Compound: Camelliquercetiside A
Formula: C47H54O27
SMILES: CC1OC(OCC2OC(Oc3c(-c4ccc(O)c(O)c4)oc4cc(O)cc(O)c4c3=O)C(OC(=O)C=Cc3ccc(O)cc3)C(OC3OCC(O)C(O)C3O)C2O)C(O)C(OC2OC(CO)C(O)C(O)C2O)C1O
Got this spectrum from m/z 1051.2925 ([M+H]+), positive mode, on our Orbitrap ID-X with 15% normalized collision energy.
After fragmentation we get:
mass: 309.0970; 303.0501; 147.0437; 279.0862; 441.1392; 145.0492; 293.1023; 85.0280
Abund: 100; 52; 34; 11; 10; 9; 4; 3
ann: C15H17O7+; C15H11O7+; C9H7O2+; -; -; C6H9O4+; C15H17O6+; C4H5O2+
